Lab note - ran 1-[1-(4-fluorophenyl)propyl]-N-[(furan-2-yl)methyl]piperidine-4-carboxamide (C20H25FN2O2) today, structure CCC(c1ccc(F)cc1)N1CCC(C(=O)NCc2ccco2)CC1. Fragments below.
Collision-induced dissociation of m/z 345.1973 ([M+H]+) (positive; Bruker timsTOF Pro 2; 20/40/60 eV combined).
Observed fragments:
strong (>30%): 109.0457 [C7H6F+] 209.1294 [C11H17N2O2+] 345.1979 [C20H26FN2O2+]
medium (5-30%): 112.0766 [C6H10NO+] 137.0768 [C9H10F+]
weak (<5%): 81.0349 83.0303 84.0818 [C5H10N+]
Collision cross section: 184.5
